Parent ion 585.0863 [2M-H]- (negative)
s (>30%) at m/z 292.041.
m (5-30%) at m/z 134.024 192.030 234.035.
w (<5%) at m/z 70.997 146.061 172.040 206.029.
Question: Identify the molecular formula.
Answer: C12H11N3O4S
Question: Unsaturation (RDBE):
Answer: 9
Question: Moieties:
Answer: carboxylic acid; amide; benzene ring
Question: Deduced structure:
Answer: Cc1nnsc1C(=O)Nc1cccc(OCC(=O)O)c1
Question: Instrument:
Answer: Bruker timsTOF Pro 2
Question: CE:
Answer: 20/40/60 eV combined
Question: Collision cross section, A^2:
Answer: 212.9
